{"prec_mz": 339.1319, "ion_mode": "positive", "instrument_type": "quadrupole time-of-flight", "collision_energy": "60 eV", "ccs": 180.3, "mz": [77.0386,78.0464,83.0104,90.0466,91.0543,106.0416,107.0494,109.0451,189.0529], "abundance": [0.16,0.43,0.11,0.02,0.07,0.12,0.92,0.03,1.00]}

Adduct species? [M+H]+. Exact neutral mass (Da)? 338.1242. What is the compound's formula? C17H17F3N2O2. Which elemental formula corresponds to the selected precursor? C17H18F3N2O2+. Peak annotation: 189.0529 C9H8F3O+; 107.0494 C7H7O+; 106.0416 C7H6O+; 91.0543 C7H7+; 83.0104 C2H2F3+; 78.0464 C6H6+; 77.0386 C6H5+. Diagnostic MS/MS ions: 107.0494 = hydroxybenzyl; 91.0543 = benzyl/tropylium; 77.0386 = phenyl. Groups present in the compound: amide; secondary amine; benzene ring; trifluoromethyl. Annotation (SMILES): c1(OCC(F)(F)F)ccc(CNC(C(N)=O)c2ccccc2)cc1. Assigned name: 2-phenyl-2-({[4-(2,2,2-trifluoroethoxy)phenyl]methyl}amino)acetamide.
